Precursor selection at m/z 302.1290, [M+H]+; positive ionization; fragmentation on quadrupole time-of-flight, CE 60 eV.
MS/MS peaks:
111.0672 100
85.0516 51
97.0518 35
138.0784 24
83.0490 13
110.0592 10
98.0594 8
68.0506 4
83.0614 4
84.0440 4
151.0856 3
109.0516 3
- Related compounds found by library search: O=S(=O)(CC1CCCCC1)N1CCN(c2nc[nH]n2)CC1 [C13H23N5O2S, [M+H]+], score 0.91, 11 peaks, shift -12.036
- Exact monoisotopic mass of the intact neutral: 301.1209
- Predicted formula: C11H19N5O3S
- Calculated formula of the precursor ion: C11H20N5O3S+
- Does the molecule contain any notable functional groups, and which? sulfonamide, piperazine
- Proper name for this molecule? 1-[(oxolan-3-yl)methanesulfonyl]-4-(1H-1,2,4-triazol-3-yl)piperazine
- Assigned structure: O=S(=O)(CC1CCOC1)N1CCN(c2nc[nH]n2)CC1
